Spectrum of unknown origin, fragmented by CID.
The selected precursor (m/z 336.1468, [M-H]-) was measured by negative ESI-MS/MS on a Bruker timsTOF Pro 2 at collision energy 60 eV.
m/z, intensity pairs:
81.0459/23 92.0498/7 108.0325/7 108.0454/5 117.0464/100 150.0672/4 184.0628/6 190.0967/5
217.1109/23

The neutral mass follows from [M-H]- as 336.1468 + 1.0073 = 337.1541 Da.
Entry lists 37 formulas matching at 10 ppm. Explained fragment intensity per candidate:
C18H19N5O2 +0.6 ppm, 100%
C15H20FN5O3 -2.8 ppm, 100%
C13H20ClN9 +3.1 ppm, 100%
C16H24N3O3P -4.3 ppm, 100%
C16H18F3N5 +7.8 ppm, 100%
Same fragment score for C18H19N5O2 and C13H20ClN9; reported formula C18H19N5O2 (error +0.6 ppm, RDBE 12).
Sub-formulas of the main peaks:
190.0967 C10H12N3O-, loss of C8H6N2O
184.0628 C9H6N5-, loss of C9H12O2
117.0464 C7H5N2-, loss of C11H13N3O2
92.0498 C6H6N-, loss of C12H12N4O2
81.0459 C4H5N2-, loss of C14H13N3O2
Cleaved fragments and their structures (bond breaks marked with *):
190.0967 *C1CCN(C(=O)c2cn[nH]c2C)CC1
81.0459 *c1cn[nH]c1C
This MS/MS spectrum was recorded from Cc1[nH]ncc1C(=O)N1CCC(c2nc(-c3ccccc3)no2)CC1, which has the formula C18H19N5O2.
